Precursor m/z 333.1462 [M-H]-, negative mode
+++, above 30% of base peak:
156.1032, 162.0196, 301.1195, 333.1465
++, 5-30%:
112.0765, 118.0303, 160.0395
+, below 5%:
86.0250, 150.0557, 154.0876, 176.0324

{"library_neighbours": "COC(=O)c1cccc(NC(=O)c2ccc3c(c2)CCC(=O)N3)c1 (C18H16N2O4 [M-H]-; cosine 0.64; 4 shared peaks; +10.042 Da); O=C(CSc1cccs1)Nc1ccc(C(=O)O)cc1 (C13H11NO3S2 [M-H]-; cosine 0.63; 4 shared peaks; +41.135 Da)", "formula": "C17H22N2O5", "name": "2-(2-oxoazepan-1-yl)ethyl 3-[(methoxycarbonyl)amino]benzoate", "smiles": "COC(=O)Nc1cccc(C(=O)OCCN2CCCCCC2=O)c1", "instrument": "Bruker timsTOF Pro 2", "collision_energy": "20 eV", "ccs": "180.7"}
